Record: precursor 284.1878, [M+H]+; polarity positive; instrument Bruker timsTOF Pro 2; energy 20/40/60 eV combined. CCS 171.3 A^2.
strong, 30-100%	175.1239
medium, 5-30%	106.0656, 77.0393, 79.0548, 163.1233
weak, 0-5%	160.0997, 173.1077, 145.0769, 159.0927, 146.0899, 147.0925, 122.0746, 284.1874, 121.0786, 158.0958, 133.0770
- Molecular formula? C16H21N5
- For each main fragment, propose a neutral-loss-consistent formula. 175.1239 C11H15N2+; 163.1233 C10H15N2+; 160.0997 C10H12N2+; 106.0656 C7H8N+; 77.0393 C6H5+
- DBE: 9
- Best-matching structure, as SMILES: C(Nc1nccc(C)n1)c1ccc(C)nc1N1CCCC1
